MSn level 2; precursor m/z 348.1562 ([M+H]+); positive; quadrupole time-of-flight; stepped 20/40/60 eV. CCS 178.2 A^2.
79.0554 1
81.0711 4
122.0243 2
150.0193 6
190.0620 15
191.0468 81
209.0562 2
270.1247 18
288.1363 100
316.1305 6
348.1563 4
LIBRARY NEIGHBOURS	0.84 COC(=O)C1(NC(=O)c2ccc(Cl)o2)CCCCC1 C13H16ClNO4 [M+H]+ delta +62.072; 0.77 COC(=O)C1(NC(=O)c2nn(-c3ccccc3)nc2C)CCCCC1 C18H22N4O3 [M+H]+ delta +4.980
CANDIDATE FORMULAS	C11H27Cl2N5O3 (-0.5 ppm), C9H23ClFN7O4 (+1.5 ppm), C17H21N3O5 (+2.3 ppm); 60 CHNOPSFCl formulas within 10 ppm
FORMULA	C17H21N3O5
FRAGMENTS	316.1305 C16H18N3O4+; 288.1363 C15H18N3O3+; 270.1247 C15H16N3O2+; 191.0468 C9H7N2O3+; 190.0620 C9H8N3O2+; 81.0711 C6H9+
NEUTRAL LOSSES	CH4O (methanol) to 316.1305
RDBE	9
SMILES	O=C(OC)C1(NC(=O)c2c(C)oc3ncn(C)c(=O)c23)CCCCC1
